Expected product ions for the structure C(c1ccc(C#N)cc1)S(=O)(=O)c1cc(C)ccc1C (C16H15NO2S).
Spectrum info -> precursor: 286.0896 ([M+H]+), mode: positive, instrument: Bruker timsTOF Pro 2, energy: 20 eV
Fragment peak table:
# Large
116.050; 153.038
# Medium
125.043
# Small
89.040; 91.055; 92.064; 105.069; 151.022
Collision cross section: 167.6
